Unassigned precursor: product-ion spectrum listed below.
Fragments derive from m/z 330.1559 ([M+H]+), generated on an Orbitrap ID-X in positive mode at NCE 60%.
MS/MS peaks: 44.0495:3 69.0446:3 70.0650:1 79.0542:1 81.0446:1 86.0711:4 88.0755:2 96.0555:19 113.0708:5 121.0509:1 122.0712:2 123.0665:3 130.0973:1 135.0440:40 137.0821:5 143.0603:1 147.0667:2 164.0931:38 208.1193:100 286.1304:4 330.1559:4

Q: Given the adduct [M+H]+, what is the neutral mass? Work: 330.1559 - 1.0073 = 329.1486 Da.
How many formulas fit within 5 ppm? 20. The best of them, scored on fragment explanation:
C16H19N5O3 -0.5 ppm, 100%
C16H27NO2S2 +0.9 ppm, 64%
C11H20ClN9O +2.1 ppm, 99%
C10H20N9O2P +2.6 ppm, 100%
C13H20FN5O4 -4.0 ppm, 99%
Equal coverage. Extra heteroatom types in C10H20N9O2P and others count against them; C16H19N5O3 stands (-0.5 ppm, RDBE 10).
Can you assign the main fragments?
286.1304 C14H16N5O2+, loss of C2H4O
208.1193 C9H14N5O+, loss of C7H6O2
164.0931 C7H10N5+, loss of C9H10O3
135.0440 C8H7O2+, loss of C8H13N5O; methylenedioxybenzyl or methoxybenzoyl
Final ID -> Nc1nc(N2CCOCC2)nc(N)c1Cc1ccc2c(c1)OCO2 | C16H19N5O3
Positional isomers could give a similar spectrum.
